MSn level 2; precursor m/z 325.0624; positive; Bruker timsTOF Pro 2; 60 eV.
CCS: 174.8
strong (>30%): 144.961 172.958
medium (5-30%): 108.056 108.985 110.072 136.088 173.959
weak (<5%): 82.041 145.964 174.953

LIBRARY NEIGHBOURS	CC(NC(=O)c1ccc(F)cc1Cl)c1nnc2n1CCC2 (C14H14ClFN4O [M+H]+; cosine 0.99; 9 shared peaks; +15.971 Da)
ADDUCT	[M+H]+
NEUTRAL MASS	324.0545
CANDIDATE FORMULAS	C14H14Cl2N4O (+2.0 ppm), C8H15ClF2N2O7 (+4.7 ppm), C17H12N2O3S (-5.4 ppm), C13H15ClF2O5 (-7.7 ppm); 98 CHNOPSFCl formulas within 10 ppm
FORMULA	C14H14Cl2N4O
PRECURSOR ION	C14H15Cl2N4O+
FRAGMENTS	172.958 C7H3Cl2O+, 144.961 C6H3Cl2+, 136.088 C7H10N3+, 110.072 C5H8N3+, 108.985 C6H2Cl+, 108.056 C5H6N3+, 82.041 C3H4N3+
SMILES	CC(NC(=O)c1ccc(Cl)cc1Cl)c1nnc2n1CCC2
